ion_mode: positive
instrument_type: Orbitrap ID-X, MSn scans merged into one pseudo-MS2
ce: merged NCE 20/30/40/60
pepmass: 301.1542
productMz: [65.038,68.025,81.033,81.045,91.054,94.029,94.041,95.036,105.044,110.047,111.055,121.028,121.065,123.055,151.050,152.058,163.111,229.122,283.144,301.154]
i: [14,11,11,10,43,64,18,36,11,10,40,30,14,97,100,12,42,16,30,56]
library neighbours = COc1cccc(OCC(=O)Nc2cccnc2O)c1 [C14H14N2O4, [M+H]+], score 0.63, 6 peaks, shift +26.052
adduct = [M+H]+
candidate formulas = C14H24ClF3O (+0.5 ppm), C15H22F2N2S (-0.8 ppm), C17H20N2O3 (-1.6 ppm), C10H20N8OS (-3.8 ppm); 16 CHNOPSFCl formulas within 5 ppm
formula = C17H20N2O3
diagnostic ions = 91.054 = benzyl/tropylium
name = 2-(4-butylphenoxy)-N'-(2-furylmethylene)acetohydrazide
smiles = CCCCc1ccc(OCC(=O)NN=Cc2ccco2)cc1
